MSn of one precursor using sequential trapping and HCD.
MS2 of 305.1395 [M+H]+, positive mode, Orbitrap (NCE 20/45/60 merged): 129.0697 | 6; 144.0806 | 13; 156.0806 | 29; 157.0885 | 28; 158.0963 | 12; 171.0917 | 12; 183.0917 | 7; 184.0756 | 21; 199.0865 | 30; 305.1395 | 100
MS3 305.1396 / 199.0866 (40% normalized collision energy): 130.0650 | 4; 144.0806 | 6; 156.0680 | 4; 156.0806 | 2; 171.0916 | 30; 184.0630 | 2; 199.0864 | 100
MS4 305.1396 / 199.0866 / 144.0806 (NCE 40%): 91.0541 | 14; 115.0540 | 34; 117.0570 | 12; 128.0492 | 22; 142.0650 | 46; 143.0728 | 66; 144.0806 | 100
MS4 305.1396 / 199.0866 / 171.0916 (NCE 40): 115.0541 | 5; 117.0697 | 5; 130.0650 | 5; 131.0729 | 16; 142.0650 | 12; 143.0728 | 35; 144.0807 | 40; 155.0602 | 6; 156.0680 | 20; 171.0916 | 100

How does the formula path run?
C18H17N4O+, minus C6H6N2 gives C12H11N2O+, minus C2HNO gives C10H10N+
C18H17N4O+, minus C6H6N2 gives C12H11N2O+, minus CO gives C11H11N2+
Formula	C18H16N4O
Smiles	Cc1ccc2nc(C)c(C(=O)NN=Cc3cccnc3)cc2c1
